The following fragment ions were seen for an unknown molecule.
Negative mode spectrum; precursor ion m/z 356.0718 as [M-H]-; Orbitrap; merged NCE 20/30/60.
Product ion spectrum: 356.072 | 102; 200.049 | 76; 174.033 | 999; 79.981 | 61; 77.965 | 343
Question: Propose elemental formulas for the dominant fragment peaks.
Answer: 200.049 C7H10N3O2S-; 174.033 C5H8N3O2S-; 79.981 H2NO2S-; 77.965 NO2S-
Question: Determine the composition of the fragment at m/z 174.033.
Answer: C5H8N3O2S-
Question: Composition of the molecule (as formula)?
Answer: C14H16FN3O5S
Question: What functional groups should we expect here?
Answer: carboxylic acid, sulfonamide, benzene ring, pyrazole, aryl fluoride
Question: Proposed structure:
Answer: Cc1cnn(C)c1S(=O)(=O)NCC(Oc1ccc(F)cc1)C(=O)O
